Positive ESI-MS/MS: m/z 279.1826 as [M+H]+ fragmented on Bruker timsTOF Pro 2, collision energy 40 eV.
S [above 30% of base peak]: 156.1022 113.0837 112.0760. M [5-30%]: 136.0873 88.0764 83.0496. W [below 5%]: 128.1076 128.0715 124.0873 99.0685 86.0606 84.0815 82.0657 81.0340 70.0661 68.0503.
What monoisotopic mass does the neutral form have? 278.1743. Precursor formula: C14H23N4O2+. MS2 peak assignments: 156.1022 C8H14NO2+, 136.0873 C7H10N3+, 124.0873 C6H10N3+, 112.0760 C6H10NO+, 88.0764 C4H10NO+, 83.0496 C5H7O+, 82.0657 C5H8N+, 81.0340 C5H5O+. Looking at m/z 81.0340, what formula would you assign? C5H5O+. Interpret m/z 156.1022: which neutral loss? C6H9N3. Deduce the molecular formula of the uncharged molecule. C14H22N4O2. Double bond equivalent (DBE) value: 6. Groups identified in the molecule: tertiary amine, morpholine. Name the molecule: 6-[(5-cyclopropyl-4-methyl-4H-1,2,4-triazol-3-yl)methyl]-2,9-dioxa-6-azaspiro[4.5]decane. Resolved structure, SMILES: C1OCCN(Cc2nnc(C3CC3)n2C)C12CCOC2.
